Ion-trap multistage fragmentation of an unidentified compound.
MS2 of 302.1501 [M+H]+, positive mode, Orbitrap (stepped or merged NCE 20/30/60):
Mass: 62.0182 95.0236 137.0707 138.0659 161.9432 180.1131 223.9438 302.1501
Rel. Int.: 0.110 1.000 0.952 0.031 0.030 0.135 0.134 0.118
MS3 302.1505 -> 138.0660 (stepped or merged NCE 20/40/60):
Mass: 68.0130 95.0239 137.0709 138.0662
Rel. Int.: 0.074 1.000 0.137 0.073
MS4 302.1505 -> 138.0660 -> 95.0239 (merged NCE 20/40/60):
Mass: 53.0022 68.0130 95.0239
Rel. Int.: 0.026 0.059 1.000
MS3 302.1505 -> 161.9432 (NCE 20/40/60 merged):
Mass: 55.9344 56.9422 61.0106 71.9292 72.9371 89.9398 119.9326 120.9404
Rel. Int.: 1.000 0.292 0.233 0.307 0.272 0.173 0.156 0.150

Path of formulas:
C16H20N3O3+ -(C10H12O2)-> C6H8N3O+ -(C2H5N)-> C4H3N2O+
formula	C16H19N3O3
smiles	C1CN(C(=O)c2cnn(C(C)C)c2)Cc2ccc(O)cc2O1
